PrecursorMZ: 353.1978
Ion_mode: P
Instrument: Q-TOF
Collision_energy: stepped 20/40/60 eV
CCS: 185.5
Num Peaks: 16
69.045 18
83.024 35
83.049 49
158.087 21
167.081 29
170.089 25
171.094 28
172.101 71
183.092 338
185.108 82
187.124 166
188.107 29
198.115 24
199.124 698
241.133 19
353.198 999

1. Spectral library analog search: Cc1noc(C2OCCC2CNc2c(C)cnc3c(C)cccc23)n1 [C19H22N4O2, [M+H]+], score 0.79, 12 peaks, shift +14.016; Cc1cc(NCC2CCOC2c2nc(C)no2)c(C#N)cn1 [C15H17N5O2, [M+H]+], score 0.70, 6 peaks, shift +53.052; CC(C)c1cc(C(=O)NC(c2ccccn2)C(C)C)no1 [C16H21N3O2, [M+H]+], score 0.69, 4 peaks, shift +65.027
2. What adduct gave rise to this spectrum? [M+H]+
3. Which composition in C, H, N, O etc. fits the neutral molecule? C20H24N4O2
4. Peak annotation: 199.124 C13H15N2+, 187.124 C12H15N2+, 185.108 C12H13N2+, 183.092 C12H11N2+, 172.101 C11H12N2+
5. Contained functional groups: benzene ring, pyridine
6. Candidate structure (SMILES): CCc1c(C)nc2ccccc2c1NCC1CCOC1c1nc(C)no1
7. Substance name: 3-ethyl-2-methyl-N-{[(2S,3S)-2-(3-methyl-1,2,4-oxadiazol-5-yl)oxolan-3-yl]methyl}quinolin-4-amine
